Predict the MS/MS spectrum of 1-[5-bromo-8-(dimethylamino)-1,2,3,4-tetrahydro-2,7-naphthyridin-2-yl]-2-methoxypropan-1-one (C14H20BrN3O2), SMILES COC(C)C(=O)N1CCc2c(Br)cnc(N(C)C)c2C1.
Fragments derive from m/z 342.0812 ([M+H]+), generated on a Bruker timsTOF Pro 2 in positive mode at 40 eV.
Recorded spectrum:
mz,intensity,formula
146.0840,21,C9H10N2+
176.1185,65,C10H14N3+
195.9768,25,C8H7BrN+
225.0026,56,C9H10BrN2+
227.0187,94,C9H12BrN2+
239.0181,91,C10H12BrN2+
254.0294,100,C10H13BrN3+
256.0448,39,C10H15BrN3+
CCS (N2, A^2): 169.4
